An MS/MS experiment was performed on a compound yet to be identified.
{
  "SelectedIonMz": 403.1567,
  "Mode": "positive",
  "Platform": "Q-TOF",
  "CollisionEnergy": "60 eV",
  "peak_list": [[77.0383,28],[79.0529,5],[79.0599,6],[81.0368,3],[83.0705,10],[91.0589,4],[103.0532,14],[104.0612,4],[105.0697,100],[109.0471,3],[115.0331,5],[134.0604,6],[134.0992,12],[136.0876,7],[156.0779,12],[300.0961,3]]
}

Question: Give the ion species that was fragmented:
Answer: [M+Na]+
Question: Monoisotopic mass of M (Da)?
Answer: 380.1671
Question: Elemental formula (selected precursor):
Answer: C21H24N4NaOS+
Question: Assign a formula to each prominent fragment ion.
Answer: 156.0779 C9H11NNa+; 134.0604 C8H8NO+; 105.0697 C8H9+; 104.0612 C8H8+; 103.0532 C8H7+; 77.0383 C6H5+
Question: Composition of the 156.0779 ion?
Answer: C9H11NNa+
Question: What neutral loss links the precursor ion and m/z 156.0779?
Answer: C12H13N3OS
Question: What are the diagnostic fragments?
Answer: 77.0383 = phenyl
Question: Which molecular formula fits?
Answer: C21H24N4OS
Question: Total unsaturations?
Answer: 12
Question: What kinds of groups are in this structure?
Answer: amide; thioether; benzene ring
Question: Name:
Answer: N-phenyl-2-{[4-(1-phenylethyl)-4H-1,2,4-triazol-3-yl]sulfanyl}-N-(propan-2-yl)acetamide
Question: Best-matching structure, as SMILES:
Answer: c1ccc(C(C)n2cnnc2SCC(=O)N(c2ccccc2)C(C)C)cc1
